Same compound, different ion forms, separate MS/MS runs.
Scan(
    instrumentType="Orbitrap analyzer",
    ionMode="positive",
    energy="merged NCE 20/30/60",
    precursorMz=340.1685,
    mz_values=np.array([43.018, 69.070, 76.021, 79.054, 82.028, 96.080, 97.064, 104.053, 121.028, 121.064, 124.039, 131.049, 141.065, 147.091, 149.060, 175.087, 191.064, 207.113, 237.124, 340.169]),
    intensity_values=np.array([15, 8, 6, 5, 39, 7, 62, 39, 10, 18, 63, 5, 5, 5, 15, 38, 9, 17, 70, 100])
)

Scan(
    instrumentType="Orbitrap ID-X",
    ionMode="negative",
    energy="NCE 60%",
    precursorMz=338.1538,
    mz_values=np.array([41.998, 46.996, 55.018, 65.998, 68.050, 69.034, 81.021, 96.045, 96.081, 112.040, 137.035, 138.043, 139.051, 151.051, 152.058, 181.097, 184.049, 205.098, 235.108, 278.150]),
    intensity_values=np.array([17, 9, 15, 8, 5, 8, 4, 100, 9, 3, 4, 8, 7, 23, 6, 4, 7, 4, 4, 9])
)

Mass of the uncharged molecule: 339.1612 from 340.1685 as [M+H]+, 339.1611 from 338.1538 as [M-H]-.
Q: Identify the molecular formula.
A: C16H25N3O3S
Q: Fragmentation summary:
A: from the [M-H]- precursor, 151.051 C7H7N2O2-; 96.081 C6H10N-; 96.045 C5H6NO-; 55.018 C3H3O-; 41.998 CNO-
Q: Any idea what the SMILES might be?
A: Cc1noc(C)c1C(=O)NCC1(N2CCSCC2)CCOCC1
